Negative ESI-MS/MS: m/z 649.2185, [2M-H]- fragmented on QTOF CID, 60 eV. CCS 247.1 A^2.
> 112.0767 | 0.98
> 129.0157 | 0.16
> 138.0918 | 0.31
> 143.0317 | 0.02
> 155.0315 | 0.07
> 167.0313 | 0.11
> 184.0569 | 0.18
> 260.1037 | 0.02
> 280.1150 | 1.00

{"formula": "C16H17F2NO4", "fragments": "280.1150 C15H16F2NO2-, 167.0313 C9H5F2O-, 138.0918 C8H12NO-, 129.0157 C6H3F2O-, 112.0767 C6H10NO-", "smiles": "O=C(O)C1(C(=O)NC2COc3c(F)cc(F)cc3C2)CCCC1", "name": "1-[(6,8-difluoro-3,4-dihydro-2H-1-benzopyran-3-yl)carbamoyl]cyclopentane-1-carboxylic acid"}
